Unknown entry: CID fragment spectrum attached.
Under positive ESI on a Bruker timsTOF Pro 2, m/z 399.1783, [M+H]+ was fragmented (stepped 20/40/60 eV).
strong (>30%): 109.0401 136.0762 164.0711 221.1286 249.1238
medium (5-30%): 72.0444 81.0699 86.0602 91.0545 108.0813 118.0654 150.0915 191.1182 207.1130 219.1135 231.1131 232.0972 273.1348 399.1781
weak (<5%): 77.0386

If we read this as [M+H]+, the neutral should be 399.1783 - 1.0073 = 398.1710 Da.
Q: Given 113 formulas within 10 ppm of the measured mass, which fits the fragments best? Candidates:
C16H23FN6O5 -0.9 ppm, 100%
C19H22N6O4 +1.9 ppm, 100%
C17H27N4O5P -2.2 ppm, 100%
Parsimony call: C19H22N6O4 (+1.9 ppm, RDBE 12) beats C16H23FN6O5, which covers the fragments equally but needs more heteroatom kinds.
Annotated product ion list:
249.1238 C13H17N2O3+, loss of C6H6N4O
221.1286 C12H17N2O2+, loss of C7H6N4O2
191.1182 C11H15N2O+, loss of C8H8N4O3
164.0711 C9H10NO2+, loss of C10H13N5O2
136.0762 C8H10NO+, loss of C11H13N5O3
109.0401 C5H5N2O+, loss of C14H18N4O3
108.0813 C7H10N+, loss of C12H13N5O4
Structural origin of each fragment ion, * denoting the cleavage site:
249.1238 *C1COCCN1C(=O)c1noc2c1CCCCC2
164.0711 *C(=O)c1noc2c1CCCCC2
136.0762 *c1noc2c1CCCCC2
It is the C19H22N6O4 compound drawn as Cn1cc(-c2nc(C3COCCN3C(=O)c3noc4c3CCCCC4)no2)cn1.
